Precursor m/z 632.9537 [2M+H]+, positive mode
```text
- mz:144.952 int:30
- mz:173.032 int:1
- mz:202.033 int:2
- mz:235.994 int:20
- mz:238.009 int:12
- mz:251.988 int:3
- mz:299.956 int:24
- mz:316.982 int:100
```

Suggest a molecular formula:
C11H9ClN2O3S2
What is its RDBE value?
8
Canonical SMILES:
NS(=O)(=O)c1ccc(NC(=O)c2sccc2Cl)cc1
MS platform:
Bruker timsTOF Pro 2
Which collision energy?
20/40/60 eV combined
CCS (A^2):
223.0
